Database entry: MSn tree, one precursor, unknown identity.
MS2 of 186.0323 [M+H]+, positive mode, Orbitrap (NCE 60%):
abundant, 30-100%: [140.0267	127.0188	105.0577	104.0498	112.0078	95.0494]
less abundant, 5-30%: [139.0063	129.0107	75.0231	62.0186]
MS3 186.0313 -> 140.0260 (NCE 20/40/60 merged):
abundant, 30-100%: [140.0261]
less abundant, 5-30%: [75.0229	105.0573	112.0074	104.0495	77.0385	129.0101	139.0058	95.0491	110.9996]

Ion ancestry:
C8H9ClNO2+ -(CH2O2)-> C7H7ClN+
Q: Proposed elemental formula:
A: C8H8ClNO2
Q: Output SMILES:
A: c1(Cl)ccc(NCC(=O)O)cc1
